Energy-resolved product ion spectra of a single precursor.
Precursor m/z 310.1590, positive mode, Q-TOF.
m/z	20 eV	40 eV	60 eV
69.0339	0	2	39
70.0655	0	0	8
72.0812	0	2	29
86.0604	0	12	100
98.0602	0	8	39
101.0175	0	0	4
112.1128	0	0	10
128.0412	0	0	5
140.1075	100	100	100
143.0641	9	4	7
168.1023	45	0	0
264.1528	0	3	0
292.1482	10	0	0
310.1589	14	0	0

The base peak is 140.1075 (C8H14NO+) when the collision energy is low and 86.0604 (C4H8NO+) when it is high.
{"adduct": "[M+H]+", "fragments": "292.1482 C15H22N3OS+, 168.1023 C9H14NO2+, 140.1075 C8H14NO+, 112.1128 C7H14N+, 98.0602 C5H8NO+, 86.0604 C4H8NO+, 72.0812 C4H10N+, 69.0339 C4H5O+", "formula": "C15H23N3O2S", "smiles": "CC(C)c1cnc(NC(=O)C(C(C)C)N2CCCC2=O)s1"}
